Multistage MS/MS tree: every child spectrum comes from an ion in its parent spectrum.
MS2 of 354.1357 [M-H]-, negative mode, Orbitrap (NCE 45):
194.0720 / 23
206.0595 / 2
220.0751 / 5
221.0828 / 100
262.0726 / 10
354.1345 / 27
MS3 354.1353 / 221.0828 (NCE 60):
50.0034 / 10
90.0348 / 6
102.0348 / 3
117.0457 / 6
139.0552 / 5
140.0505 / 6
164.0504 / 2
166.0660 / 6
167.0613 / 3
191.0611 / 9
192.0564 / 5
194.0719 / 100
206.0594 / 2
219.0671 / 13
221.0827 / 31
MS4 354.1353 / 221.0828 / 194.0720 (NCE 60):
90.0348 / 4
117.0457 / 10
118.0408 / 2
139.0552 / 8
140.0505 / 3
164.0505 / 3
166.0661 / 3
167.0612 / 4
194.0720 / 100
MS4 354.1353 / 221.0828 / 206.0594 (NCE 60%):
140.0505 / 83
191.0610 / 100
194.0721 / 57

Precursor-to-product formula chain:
C21H16N5O-, minus C8H7NO gives C13H9N4-, minus CHN gives C12H8N3-
C21H16N5O-, minus C8H7NO gives C13H9N4-, minus CH3 gives C12H6N4-
Formula	C21H17N5O
Smiles	O=C1Nc2cc3[nH]nc(-c4ccncc4)c3cc2CN1Cc1ccccc1
